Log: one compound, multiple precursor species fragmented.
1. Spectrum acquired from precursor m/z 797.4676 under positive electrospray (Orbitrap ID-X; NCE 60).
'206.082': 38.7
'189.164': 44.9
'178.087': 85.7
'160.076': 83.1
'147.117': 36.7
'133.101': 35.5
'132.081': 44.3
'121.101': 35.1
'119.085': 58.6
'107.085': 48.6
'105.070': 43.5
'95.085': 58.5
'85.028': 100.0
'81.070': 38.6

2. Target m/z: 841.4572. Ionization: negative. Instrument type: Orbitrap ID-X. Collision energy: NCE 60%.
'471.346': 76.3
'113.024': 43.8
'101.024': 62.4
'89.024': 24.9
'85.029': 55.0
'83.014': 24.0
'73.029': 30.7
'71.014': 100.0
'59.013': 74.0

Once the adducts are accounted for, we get 796.4603 from 797.4676 as [M+H]+, 796.4590 from 841.4572 as [M+HCOO]-.
Q: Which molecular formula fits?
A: C42H68O14
Q: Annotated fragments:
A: from the [M+HCOO]- precursor, 471.346 C30H47O4-; 101.024 C4H5O3-; 85.029 C4H5O2-; 71.014 C3H3O2-; 59.013 C2H3O2-
Q: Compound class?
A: Lipids and lipid-like molecules > Prenol lipids > Terpene glycosides
Q: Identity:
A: (3beta,5xi,9xi)-3-{[2-O-(beta-D-Glucopyranosyl)-beta-D-glucopyranosyl]oxy}-23-hydroxyolean-12-en-28-oic acid
Q: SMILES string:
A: C1(C)(C)CCC2(C(=O)O)CCC3(C)C(=CCC4C5(C)CCC(OC6OC(CO)C(O)C(O)C6OC6OC(CO)C(O)C(O)C6O)C(C)(CO)C5CCC43C)C2C1
